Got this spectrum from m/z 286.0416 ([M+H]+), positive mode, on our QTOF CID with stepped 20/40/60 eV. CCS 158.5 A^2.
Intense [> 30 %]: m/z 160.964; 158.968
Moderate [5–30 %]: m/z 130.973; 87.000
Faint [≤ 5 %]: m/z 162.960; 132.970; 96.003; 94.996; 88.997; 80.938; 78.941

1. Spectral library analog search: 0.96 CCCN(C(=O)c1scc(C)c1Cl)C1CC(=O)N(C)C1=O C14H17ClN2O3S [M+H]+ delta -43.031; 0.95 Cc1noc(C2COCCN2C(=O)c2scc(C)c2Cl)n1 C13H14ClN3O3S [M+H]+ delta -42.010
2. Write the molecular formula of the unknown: C11H12ClN3O2S
3. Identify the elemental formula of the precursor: C11H13ClN3O2S+
4. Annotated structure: Cc1noc(CN(C)C(=O)c2scc(C)c2Cl)n1
